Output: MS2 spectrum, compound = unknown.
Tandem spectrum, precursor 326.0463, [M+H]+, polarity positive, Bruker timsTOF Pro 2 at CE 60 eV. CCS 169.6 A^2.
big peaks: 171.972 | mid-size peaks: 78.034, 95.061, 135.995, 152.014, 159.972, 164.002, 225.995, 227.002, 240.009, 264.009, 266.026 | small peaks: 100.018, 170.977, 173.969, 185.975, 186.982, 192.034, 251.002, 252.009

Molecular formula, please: C14H13Cl2N3O2. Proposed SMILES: COC(=O)C1CCc2nnc(-c3ccc(Cl)cc3Cl)n2C1.
